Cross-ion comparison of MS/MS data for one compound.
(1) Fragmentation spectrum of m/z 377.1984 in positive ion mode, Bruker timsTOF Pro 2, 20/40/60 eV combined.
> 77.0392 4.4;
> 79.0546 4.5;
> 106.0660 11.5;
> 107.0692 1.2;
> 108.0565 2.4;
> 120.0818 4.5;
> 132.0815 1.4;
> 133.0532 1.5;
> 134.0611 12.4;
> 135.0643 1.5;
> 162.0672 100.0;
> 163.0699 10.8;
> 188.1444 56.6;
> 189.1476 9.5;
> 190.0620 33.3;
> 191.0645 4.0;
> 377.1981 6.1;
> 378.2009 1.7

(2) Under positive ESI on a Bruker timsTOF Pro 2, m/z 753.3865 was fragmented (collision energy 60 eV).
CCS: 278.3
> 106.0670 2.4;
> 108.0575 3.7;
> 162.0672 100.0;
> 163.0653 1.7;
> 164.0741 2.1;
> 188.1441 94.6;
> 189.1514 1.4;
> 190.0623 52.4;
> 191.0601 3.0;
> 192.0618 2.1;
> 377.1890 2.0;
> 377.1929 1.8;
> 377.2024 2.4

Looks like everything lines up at 376.1911 from 377.1984 as [M+H]+; 376.1896 from 753.3865 as [2M+H]+ neutral.
- Deduce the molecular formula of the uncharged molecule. C22H24N4O2
- Give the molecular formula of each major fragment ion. from the [M+H]+ precursor, 190.0620 C9H8N3O2+; 188.1444 C13H18N+; 162.0672 C8H8N3O+; 134.0611 C8H8NO+; 106.0660 C7H8N+
- SMILES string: Cc1[nH]c2ccnn2c(=O)c1CC(=O)N1c2ccccc2C2(C)CCCCC12
